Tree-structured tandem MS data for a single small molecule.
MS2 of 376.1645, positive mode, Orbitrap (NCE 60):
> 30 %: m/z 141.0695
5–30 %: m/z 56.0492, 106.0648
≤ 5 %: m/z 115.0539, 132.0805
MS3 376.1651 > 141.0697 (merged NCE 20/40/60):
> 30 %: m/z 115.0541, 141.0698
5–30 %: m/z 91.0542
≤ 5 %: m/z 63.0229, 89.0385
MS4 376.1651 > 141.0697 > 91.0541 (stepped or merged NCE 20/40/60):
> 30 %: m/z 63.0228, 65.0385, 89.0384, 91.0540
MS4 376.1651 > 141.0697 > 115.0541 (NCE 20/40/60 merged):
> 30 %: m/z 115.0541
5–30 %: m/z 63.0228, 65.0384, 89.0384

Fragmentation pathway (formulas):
C22H22N3O3+ -(C11H13N3O3)-> C11H9+ -(C4H2)-> C7H7+
C22H22N3O3+ -(C11H13N3O3)-> C11H9+ -(C2H2)-> C9H7+
Which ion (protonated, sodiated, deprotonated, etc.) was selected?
[M+H]+
Assigned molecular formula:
C22H21N3O3
Translate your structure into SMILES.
O=C(NCc1cccc2ccccc12)NCC1CN(c2ccccc2)C(=O)O1
